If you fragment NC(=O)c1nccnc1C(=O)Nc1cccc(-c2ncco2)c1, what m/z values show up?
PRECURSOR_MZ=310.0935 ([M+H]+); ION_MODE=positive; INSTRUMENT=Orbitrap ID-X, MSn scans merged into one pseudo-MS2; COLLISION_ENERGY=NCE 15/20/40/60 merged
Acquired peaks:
161.071:100 293.067:41 106.065:26 171.055:23 144.044:23 97.039:17 249.077:16 132.068:11
